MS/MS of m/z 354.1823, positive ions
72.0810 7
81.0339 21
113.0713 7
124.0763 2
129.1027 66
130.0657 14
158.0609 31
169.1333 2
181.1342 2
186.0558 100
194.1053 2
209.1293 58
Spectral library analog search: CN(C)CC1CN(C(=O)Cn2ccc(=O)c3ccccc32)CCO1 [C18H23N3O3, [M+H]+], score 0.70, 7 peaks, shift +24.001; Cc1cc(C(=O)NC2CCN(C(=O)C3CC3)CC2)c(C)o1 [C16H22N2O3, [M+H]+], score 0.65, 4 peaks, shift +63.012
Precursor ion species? [M+H]+
Deduce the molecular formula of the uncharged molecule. C20H23N3O3
Write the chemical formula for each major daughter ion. 209.1293 C11H17N2O2+; 186.0558 C11H8NO2+; 158.0609 C10H8NO+; 130.0657 C9H8N+; 129.1027 C6H13N2O+; 113.0713 C5H9N2O+; 81.0339 C5H5O+; 72.0810 C4H10N+
Structural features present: amide, tertiary amine, benzene ring, pyridine, furan
Which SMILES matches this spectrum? CN(C)CCN(Cc1ccco1)C(=O)Cn1ccc(=O)c2ccccc21
MS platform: Bruker timsTOF Pro 2
Which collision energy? 40 eV
CCS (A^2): 182.5
